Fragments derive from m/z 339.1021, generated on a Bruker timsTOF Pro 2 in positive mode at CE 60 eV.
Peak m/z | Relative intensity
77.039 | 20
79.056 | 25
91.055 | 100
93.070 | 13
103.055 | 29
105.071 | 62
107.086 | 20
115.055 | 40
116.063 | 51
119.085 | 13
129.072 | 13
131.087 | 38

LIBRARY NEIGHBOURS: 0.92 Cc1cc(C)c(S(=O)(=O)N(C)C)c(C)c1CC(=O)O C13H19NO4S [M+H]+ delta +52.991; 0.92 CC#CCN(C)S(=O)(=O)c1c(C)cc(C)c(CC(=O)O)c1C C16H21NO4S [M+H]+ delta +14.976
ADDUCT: [M+H]+
FORMULA: C15H18N2O5S
FRAGMENTS: 116.063 C9H8+, 115.055 C9H7+, 91.055 C7H7+
DIAGNOSTIC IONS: 91.055 = benzyl/tropylium; 77.039 = phenyl
GROUPS: carboxylic acid, sulfonamide, benzene ring
SMILES: Cc1cc(C)c(S(=O)(=O)Nc2cnoc2C)c(C)c1CC(=O)O
